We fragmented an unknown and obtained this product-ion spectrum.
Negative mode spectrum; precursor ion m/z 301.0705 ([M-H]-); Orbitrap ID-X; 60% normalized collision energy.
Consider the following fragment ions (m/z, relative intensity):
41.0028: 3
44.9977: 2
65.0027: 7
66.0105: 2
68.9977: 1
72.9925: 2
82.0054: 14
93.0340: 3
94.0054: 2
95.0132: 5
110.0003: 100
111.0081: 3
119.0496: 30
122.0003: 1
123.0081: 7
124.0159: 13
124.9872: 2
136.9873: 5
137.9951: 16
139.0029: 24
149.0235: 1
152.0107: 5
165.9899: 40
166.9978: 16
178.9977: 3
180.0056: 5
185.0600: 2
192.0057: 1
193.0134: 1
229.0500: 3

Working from [M-H]-: M = 301.0705 + 1.0073 = 302.0778 Da.
With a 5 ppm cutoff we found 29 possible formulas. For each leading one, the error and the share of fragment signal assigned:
C8H17F2N4O2PS 0.0 ppm, 100%
C10H15N4O5P -0.8 ppm, 100%
C7H13F3N6O2S +1.6 ppm, 100%
C16H14O6 -4.2 ppm, 100%
Tied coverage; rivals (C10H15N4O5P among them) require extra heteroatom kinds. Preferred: C16H14O6, -4.2 ppm, RDBE 10.
Assign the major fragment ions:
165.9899 C7H2O5-, loss of C9H11O
139.0029 C6H3O4-, loss of C10H10O2
137.9951 C6H2O4-, loss of C10H11O2
119.0496 C8H7O-, loss of C8H6O5
110.0003 C5H2O3-, loss of C11H11O3
Interpreted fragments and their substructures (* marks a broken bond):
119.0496 *CC(*)c1ccc(O)cc1
Everything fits 6-Methoxynaringenin, C16H14O6, SMILES COc1c(O)cc2c(c1O)C(=O)CC(c1ccc(O)cc1)O2.
Chemotaxonomic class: Phenylpropanoids and polyketides > Flavonoids
Organisms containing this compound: Scutellaria barbata, Scutellaria baicalensis
